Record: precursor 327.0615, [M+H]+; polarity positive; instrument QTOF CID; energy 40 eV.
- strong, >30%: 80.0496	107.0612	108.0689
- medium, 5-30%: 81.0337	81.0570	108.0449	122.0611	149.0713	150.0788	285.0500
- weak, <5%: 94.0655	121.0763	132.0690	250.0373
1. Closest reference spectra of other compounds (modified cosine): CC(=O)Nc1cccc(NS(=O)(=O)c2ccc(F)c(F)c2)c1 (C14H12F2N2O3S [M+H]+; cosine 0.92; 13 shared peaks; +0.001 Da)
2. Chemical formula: C14H12F2N2O3S
3. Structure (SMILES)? CC(=O)Nc1cccc(NS(=O)(=O)c2cc(F)cc(F)c2)c1
